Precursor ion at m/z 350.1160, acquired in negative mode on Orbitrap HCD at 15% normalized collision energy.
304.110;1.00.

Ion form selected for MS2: [M+HCOO]-. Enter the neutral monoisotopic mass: 305.1176. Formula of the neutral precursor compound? C15H16FN3O3. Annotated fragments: 304.110 C15H15FN3O3-. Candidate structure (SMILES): NC(=O)C1(O)CCN(C(=O)c2cc3c(F)cccc3[nH]2)CC1.
